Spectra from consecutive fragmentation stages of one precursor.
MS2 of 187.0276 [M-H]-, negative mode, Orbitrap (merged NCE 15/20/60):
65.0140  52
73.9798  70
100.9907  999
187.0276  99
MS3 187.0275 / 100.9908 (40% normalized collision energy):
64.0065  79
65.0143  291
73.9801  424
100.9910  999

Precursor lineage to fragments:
C7H8ClN2O2-, minus C4H6O2 gives C3H2ClN2-
Q: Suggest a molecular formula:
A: C7H9ClN2O2
Q: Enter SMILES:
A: C(=O)(O)C(C)Cn1cc(Cl)cn1
